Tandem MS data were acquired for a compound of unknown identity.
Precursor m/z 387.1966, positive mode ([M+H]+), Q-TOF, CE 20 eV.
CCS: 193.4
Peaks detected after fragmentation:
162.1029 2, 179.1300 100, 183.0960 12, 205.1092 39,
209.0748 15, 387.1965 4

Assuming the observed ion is [M+H]+, M is 387.1966 - 1.0073 = 386.1893 Da.
Formula: C19H26N6OS, +1.1 ppm, RDBE 10 (one of 82 candidates at 10 ppm).
MS2 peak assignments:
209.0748 C10H13N2OS+, loss of C9H14N4
205.1092 C10H13N4O+, loss of C9H14N2S
183.0960 C9H15N2S+, loss of C10H12N4O
179.1300 C9H15N4+, loss of C10H12N2OS
Taken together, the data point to 3-(6-ethyl-4,5,6,7-tetrahydro-1,3-benzothiazol-2-yl)-1-[1-(pyridazin-3-yl)piperidin-4-yl]urea (C19H26N6OS; c12nc(NC(=O)NC3CCN(c4cccnn4)CC3)sc1CC(CC)CC2).
